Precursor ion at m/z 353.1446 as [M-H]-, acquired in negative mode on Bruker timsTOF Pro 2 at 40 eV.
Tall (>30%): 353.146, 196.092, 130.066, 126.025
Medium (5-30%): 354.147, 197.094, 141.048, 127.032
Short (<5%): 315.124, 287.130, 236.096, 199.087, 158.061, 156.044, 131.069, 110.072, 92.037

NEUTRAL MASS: 354.1514
PRECURSOR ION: C19H21N4OS-
FRAGMENTS: 196.092 C9H14N3S-, 141.048 C6H9N2S-, 130.066 C9H8N-, 127.032 C5H7N2S-, 126.025 C5H6N2S-
FORMULA: C19H22N4OS
RDBE: 11
GROUPS: amide, aniline nitrogen, benzene ring, indole, piperazine, thiazole
SMILES: Cc1nc(N2CCN(C(=O)c3c(C)[nH]c4ccccc34)CC2)sc1C
